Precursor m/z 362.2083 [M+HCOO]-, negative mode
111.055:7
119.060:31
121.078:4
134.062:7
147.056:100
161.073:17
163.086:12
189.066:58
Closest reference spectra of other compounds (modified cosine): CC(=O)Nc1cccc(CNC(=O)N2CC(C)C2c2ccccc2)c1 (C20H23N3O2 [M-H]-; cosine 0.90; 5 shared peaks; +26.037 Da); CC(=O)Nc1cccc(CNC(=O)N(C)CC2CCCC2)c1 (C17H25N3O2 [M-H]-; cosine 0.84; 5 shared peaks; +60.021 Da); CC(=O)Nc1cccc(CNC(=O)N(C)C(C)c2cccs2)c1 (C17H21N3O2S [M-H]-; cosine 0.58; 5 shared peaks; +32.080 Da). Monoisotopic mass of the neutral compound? 317.2103. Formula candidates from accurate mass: C18H27N3O2 (-0.7 ppm), C17H32ClNO2 (-6.5 ppm), C14H23N9 (+7.7 ppm); 11 CHNOPSFCl formulas within 10 ppm. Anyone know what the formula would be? C18H27N3O2. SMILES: CC(=O)Nc1cccc(CNC(=O)N(C)C2CCCCCC2)c1. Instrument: Bruker timsTOF Pro 2. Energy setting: 60 eV. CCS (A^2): 188.7.
